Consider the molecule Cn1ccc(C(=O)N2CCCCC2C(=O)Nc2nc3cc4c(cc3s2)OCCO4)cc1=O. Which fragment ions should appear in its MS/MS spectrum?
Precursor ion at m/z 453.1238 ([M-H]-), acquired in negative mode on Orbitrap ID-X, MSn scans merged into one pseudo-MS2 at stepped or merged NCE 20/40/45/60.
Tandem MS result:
57.976 29
64.019 8 C4H2N-
82.996 9
149.989 8 C6H2N2OS-
150.997 46 C6H3N2OS-
177.013 44 C8H5N2OS-
177.984 9 C7H2N2O2S-
178.992 100 C7H3N2O2S-
205.979 5 C8H2N2O3S-
207.023 36 C9H7N2O2S-
425.093 8 C20H17N4O5S-
453.124 29 C22H21N4O5S-
